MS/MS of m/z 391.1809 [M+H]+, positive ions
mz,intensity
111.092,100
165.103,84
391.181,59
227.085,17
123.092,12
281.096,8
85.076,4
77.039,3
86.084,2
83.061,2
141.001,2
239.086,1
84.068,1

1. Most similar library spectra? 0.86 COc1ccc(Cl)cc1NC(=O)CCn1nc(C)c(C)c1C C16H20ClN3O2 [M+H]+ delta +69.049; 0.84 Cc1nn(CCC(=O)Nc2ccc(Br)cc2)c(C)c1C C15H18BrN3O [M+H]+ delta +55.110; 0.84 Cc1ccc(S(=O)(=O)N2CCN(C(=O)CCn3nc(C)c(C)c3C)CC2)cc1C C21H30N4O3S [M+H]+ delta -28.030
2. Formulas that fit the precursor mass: C19H23F5N2O (+1.5 ppm), C19H26N4O3S (+2.7 ppm), C19H29ClF2N2S (+7.2 ppm), C13H31FN4O4S2 (-8.8 ppm), C19H29F2O4P (-9.0 ppm); 104 CHNOPSFCl formulas within 10 ppm
3. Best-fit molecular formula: C19H26N4O3S
4. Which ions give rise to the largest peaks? 281.096 C13H17N2O3S+; 165.103 C9H13N2O+; 123.092 C7H11N2+; 111.092 C6H11N2+; 85.076 C4H9N2+
5. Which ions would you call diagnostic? 77.039 = phenyl
6. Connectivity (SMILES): S(=O)(=O)(c1ccccc1)N1CCN(C(=O)CCn2nc(C)c(C)c2C)CC1
7. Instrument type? Bruker timsTOF Pro 2
8. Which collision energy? stepped 20/40/60 eV
9. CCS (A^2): 184.7
